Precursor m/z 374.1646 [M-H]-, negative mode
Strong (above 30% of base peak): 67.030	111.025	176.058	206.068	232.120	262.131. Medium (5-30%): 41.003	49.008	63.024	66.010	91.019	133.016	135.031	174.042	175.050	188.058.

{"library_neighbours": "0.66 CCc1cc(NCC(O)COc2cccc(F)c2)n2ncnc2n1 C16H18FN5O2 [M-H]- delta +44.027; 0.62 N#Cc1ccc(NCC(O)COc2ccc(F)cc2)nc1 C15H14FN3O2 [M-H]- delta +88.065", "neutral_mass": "375.1707", "formula": "C18H22FN5O3", "smiles": "Fc1ccc(OCC(O)CNc2nc3c(cnn3C(C)(C)C)c(=O)[nH]2)cc1", "instrument": "Orbitrap ID-X, MSn scans merged into one pseudo-MS2", "collision_energy": "stepped or merged NCE 20/30/40/60"}
